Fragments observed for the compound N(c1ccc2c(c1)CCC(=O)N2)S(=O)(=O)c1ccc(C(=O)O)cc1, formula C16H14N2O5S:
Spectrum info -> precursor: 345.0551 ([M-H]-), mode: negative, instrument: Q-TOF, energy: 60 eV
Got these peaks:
93.035 (53)
133.040 (22)
160.064 (56)
161.072 (100)
207.092 (26)
235.089 (57)
236.095 (31)
237.104 (19)
